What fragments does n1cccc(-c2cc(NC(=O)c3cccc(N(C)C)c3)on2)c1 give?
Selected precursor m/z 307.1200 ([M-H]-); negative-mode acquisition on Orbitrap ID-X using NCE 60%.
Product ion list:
41.9980 / 11 CNO-
102.0343 / 100 C7H4N-
117.0453 / 5 C7H5N2-
131.0608 / 3 C8H7N2-
143.0614 / 3 C9H7N2-
146.0243 / 5
159.0430 / 11 C8H5N3O-
159.0919 / 5
187.0500 / 4 C10H7N2O2-
203.0818 / 5
247.0983 / 6 C15H11N4-
